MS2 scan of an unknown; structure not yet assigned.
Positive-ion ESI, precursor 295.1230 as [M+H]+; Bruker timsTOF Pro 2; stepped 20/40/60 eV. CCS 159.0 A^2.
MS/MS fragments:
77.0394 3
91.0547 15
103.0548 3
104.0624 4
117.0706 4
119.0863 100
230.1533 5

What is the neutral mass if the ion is [M+H]+? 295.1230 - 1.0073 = 294.1157 Da.
Formula: C13H18N4O2S, +2.3 ppm, RDBE 7 (one of 31 candidates at 10 ppm).
Fragment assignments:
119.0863 C9H11+, loss of C4H8N4O2S
117.0706 C9H9+, loss of C4H10N4O2S
104.0624 C8H8+, loss of C5H11N4O2S
91.0547 C7H7+, loss of C6H12N4O2S; benzyl/tropylium
77.0394 C6H5+, loss of C7H14N4O2S; phenyl
Answer: C13H18N4O2S, Cc1ccc(CS(=O)(=O)C(C)c2nnnn2C)cc1C
